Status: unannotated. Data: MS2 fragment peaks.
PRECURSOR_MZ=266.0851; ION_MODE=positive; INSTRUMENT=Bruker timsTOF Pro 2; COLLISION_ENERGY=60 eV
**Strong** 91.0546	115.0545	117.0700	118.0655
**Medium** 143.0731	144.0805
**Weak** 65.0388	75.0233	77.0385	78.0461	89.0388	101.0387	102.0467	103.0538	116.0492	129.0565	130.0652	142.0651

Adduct [M+H]+ -> M = 266.0851 - 1.0073 = 265.0778 Da
20 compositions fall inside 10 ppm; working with C13H15NO3S (+2.1 ppm; RDBE 7).
Observed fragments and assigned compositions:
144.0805 C10H10N+, loss of C3H6O3S
143.0731 C10H9N+, loss of C3H7O3S
118.0655 C8H8N+, loss of C5H8O3S
91.0546 C7H7+, loss of C6H9NO3S
Best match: CCS(=O)(=O)Cc1coc(-c2ccc(C)cc2)n1 [C13H15NO3S]
